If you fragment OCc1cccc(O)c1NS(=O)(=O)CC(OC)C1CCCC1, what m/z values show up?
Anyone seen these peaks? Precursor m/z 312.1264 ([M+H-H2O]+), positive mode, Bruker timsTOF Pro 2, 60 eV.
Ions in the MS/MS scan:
>30%: 67.055 [C5H7+], 77.039 [C6H5+], 91.055 [C7H7+], 93.058 [C6H7N+], 94.066 [C6H8N+], 95.086 [C7H11+], 122.060 [C7H8NO+], 146.060
CCS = 167.6
